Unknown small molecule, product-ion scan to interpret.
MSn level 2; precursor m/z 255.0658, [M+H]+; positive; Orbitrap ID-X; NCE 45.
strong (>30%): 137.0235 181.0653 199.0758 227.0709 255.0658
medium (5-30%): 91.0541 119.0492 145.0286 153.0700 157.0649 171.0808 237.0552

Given [M+H]+, one obtains M = 255.0658 - 1.0073 = 254.0585 Da.
13 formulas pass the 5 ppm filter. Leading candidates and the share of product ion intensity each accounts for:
C8H16ClN2O3P -0.7 ppm, 74%
C6H12FN4O4P +2.0 ppm, 100%
C15H10O4 +2.4 ppm, 100%
Result: C15H10O4 (+2.4 ppm, RDBE 11). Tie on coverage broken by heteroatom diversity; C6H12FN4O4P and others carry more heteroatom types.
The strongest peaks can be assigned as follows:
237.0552 C15H9O3+, loss of water (H2O)
227.0709 C14H11O3+, loss of carbon monoxide (CO)
145.0286 C9H5O2+, loss of C6H6O2
119.0492 C8H7O+, loss of C7H4O3
Rough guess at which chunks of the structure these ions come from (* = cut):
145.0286 *c1ccc2c(=O)c(*)coc2c1
Class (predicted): Isoflav-2-enes
Compound: daidzein. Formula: C15H10O4. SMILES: O=c1c(-c2ccc(O)cc2)coc2cc(O)ccc12.
